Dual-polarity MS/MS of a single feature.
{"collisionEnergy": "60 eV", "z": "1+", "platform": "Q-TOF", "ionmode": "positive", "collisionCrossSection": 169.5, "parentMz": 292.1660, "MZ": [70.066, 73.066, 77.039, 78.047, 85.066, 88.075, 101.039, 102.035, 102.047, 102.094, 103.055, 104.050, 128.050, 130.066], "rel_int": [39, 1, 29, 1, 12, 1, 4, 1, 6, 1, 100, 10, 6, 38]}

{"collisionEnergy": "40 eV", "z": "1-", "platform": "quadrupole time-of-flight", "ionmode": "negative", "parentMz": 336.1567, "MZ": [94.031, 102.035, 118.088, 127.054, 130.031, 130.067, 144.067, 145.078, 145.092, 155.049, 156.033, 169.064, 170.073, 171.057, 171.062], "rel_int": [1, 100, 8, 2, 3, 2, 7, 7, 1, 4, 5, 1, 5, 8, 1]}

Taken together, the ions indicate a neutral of 291.1587 from 292.1660 as [M+H]+, 291.1585 from 336.1567 as [M+HCOO]-.
Formula: C15H21N3O3
Fragments: from the [M+HCOO]- precursor, 171.057 C10H7N2O-; 145.078 C9H9N2-; 144.067 C6H10NO3-; 118.088 C5H12NO2-; 102.035 C7H4N-
Smiles: COCC(C)(O)CNC(=O)NC(C)c1cccc(C#N)c1
Name: 1-[1-(3-cyanophenyl)ethyl]-3-(2-hydroxy-3-methoxy-2-methylpropyl)urea
